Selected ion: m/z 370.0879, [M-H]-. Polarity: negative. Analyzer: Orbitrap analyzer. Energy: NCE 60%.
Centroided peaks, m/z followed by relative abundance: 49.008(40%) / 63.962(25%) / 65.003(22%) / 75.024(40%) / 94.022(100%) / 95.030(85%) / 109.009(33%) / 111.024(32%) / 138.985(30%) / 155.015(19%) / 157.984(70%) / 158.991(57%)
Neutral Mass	371.0951
Formula	C15H18FN3O5S
Rdbe	8
Smiles	Cc1nn(CCOC)c(C)c1NS(=O)(=O)c1ccc(C(=O)O)c(F)c1
